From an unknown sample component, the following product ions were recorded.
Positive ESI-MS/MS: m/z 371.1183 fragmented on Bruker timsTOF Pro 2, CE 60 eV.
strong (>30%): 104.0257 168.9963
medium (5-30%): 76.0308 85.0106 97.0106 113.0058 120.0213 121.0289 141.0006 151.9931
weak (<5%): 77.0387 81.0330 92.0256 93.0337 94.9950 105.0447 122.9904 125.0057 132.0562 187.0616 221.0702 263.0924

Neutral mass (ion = [M+H]+): 371.1183 - 1.0073 = 370.1110 Da.
121 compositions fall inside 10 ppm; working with C18H18N4O3S (+2.9 ppm; RDBE 12).
The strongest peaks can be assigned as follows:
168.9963 C7H5O3S+, loss of C11H14N4
141.0006 C6H5O2S+, loss of C12H14N4O
125.0057 C6H5OS+, loss of C12H14N4O2
122.9904 C6H3OS+, loss of C12H16N4O2
113.0058 C5H5OS+, loss of C13H14N4O2
97.0106 C5H5S+, loss of C13H14N4O3
77.0387 C6H5+, loss of C12H14N4O3S; phenyl
76.0308 C6H4+, loss of C12H15N4O3S
Best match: CCCS(=O)(=O)c1ccccc1C(=O)Nc1cccc(-c2nnc[nH]2)c1 [C18H18N4O3S]
